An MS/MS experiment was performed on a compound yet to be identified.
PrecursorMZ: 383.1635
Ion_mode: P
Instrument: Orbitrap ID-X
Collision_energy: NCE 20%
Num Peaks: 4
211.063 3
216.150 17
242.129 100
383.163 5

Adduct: [M+H]+
Formula: C21H23ClN4O
Smiles: Cc1nn(CCNC(=O)NCc2ccc(Cl)cc2)c(C)c1-c1ccccc1
